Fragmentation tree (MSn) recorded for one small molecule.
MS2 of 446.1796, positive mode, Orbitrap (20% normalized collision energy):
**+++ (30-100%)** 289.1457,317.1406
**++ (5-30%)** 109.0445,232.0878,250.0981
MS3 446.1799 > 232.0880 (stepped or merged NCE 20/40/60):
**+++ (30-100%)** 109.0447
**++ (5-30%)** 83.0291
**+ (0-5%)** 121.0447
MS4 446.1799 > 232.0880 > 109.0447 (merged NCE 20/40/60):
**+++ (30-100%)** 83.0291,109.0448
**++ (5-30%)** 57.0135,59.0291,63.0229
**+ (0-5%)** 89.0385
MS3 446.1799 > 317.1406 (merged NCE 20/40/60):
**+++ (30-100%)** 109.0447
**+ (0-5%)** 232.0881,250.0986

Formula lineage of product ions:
C22H23F3N5O2+ -(C10H12F2N2O)-> C12H11FN3O+ -(C5H5N3O)-> C7H6F+
C22H23F3N5O2+ -(C6H5F2N)-> C16H18FN4O2+
adduct	[M+H]+
formula	C22H22F3N5O2
smiles	CCc1c(C(=O)N(CC)CC(=O)Nc2c(F)cccc2F)nnn1Cc1ccc(F)cc1
